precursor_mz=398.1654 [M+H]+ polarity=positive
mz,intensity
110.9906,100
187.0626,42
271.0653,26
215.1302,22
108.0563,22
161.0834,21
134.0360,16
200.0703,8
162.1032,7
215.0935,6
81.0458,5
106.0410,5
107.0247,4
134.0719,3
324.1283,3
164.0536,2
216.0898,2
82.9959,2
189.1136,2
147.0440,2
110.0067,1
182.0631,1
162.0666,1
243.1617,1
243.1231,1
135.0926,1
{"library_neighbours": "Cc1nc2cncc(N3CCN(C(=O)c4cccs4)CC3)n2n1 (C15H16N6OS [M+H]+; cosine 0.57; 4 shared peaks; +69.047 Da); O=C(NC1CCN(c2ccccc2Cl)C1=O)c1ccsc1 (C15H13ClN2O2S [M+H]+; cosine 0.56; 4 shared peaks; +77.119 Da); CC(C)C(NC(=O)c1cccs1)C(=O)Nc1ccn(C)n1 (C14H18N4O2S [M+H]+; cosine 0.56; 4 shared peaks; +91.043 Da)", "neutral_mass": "397.1572", "candidate_formulas": "C15H27NO11 (-0.7 ppm), C13H28F4N3O2PS (+1.3 ppm), C20H23N5O2S (+2.2 ppm), C17H29F2NO3S2 (+6.1 ppm), C13H28N5O5PS (+8.2 ppm); 107 CHNOPSFCl formulas within 10 ppm", "formula": "C20H23N5O2S", "fragments": "215.1302 C12H15N4+; 187.0626 C9H7N4O+; 110.9906 C5H3OS+", "rdbe": "12", "smiles": "CC(C)C(NC(=O)c1cccs1)C(=O)Nc1ccc2nnc(C3CCC3)n2c1", "instrument": "Bruker timsTOF Pro 2", "collision_energy": "60 eV", "ccs": "204.0"}
